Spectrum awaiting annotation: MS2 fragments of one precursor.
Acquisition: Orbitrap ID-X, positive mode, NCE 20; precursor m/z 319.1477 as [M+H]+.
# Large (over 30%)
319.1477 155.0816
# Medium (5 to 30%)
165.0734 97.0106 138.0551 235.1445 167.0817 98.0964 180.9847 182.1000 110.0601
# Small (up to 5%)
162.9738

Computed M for [M+H]+: 319.1477 - 1.0073 = 318.1404
Only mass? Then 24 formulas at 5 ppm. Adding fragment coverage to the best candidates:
C17H22N2O2S +0.7 ppm, 94%
C10H22N8S2 -1.4 ppm, 50%
C14H23FN2O3S -2.9 ppm, 96%
C12H23ClN6S +3.4 ppm, 40%
C14H20F2N2O4 +4.1 ppm, 60%
Coverage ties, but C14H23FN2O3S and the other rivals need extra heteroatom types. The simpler C17H22N2O2S is right (+0.7 ppm; RDBE 8).
The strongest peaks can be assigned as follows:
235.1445 C13H19N2O2+, loss of C4H4S
165.0734 C10H13S+, loss of C7H10N2O2
155.0816 C7H11N2O2+, loss of C10H12S
138.0551 C7H8NO2+, loss of C10H15NS
97.0106 C5H5S+, loss of C12H18N2O2
It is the C17H22N2O2S compound drawn as Cc1noc(C)c1CC(=O)NCC1(c2cccs2)CCCC1.
